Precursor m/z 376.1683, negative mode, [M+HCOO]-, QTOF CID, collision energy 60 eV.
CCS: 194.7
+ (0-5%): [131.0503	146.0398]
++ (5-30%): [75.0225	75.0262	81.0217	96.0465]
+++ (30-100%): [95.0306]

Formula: C18H22FN3O2
Fragments: 146.0398 C9H5FN-; 95.0306 C6H4F-; 81.0217 C4H3NO-; 75.0225 C6H3-
Smiles: c1(C(CC)NC(=O)NC2CC2c2cccc(F)c2)c(C)noc1C
Name: 1-[1-(3,5-dimethyl-1,2-oxazol-4-yl)propyl]-3-[(1R,2S)-2-(3-fluorophenyl)cyclopropyl]urea
